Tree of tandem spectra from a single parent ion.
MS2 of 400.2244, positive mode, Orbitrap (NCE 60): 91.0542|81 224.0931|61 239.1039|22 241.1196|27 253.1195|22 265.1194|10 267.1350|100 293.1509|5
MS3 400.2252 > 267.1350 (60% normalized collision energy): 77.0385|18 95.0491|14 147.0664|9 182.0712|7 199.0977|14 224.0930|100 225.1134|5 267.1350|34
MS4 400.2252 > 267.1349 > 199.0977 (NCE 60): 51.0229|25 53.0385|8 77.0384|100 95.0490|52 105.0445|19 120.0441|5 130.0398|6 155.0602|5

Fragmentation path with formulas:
C23H26N7+ -(C9H11N)-> C14H15N6+
Ion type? [M+H]+
Which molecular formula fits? C23H25N7
Structure, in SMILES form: Cn1ncc2c(Nc3ccccc3)nc(N3CCN(Cc4ccccc4)CC3)nc21
